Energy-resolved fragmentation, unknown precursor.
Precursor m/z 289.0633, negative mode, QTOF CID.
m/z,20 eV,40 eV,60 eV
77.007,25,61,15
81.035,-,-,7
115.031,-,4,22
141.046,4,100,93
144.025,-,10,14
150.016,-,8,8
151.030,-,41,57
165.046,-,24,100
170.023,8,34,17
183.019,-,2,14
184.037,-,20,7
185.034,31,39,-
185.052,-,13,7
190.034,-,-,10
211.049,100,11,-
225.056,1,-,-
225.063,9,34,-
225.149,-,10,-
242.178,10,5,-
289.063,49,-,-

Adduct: [M-H]-
Formula: C12H13F3N2OS
Smiles: CC(CS(C)=O)Nc1cc(C#N)ccc1C(F)(F)F
Name: 3-[(1-methanesulfinylpropan-2-yl)amino]-4-(trifluoromethyl)benzonitrile
